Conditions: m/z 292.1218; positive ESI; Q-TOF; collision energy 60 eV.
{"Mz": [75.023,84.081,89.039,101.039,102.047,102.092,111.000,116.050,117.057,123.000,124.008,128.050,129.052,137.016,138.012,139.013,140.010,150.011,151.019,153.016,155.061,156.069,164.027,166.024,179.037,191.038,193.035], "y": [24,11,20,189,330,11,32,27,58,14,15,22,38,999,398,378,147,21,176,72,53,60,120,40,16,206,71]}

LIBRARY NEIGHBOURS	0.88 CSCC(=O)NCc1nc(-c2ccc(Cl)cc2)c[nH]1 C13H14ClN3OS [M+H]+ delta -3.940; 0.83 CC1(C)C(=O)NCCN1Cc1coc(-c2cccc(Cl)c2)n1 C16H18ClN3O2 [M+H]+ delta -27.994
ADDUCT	[M+H]+
CANDIDATE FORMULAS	C10H15F2N5O3 (+0.8 ppm), C15H18ClN3O (+2.3 ppm), C13H17N5OS (-2.9 ppm), C13H23ClNO2P (-3.3 ppm), C13H14FN5O2 (+4.7 ppm); 28 CHNOPSFCl formulas within 10 ppm
FORMULA	C15H18ClN3O
SMILES	CC(C)(C)C(=O)NCc1nc(-c2ccc(Cl)cc2)c[nH]1
NAME	N-{[4-(4-chlorophenyl)-1H-imidazol-2-yl]methyl}-2,2-dimethylpropanamide
